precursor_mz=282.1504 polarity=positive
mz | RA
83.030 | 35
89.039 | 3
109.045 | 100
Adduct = [M+H]+
Formula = C15H20FNO3
Fragments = 109.045 C7H6F+
Rdbe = 6
Groups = ester; methoxy; tertiary amine; benzene ring; aryl fluoride
Smiles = COC(=O)CN(Cc1cccc(F)c1)CC1CCCO1
Instrument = Bruker timsTOF Pro 2
Collision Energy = 60 eV
Ccs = 162.6
